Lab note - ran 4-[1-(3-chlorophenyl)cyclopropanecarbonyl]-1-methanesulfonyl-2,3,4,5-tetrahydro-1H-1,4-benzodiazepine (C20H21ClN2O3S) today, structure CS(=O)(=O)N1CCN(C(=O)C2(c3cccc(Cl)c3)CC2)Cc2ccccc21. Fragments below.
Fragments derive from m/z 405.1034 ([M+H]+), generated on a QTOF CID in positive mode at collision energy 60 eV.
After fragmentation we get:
Tall (> 30 %): 115.0547, 116.0627
Medium (5–30 %): 151.0316
Short (≤ 5 %): 149.0155
CCS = 186.8
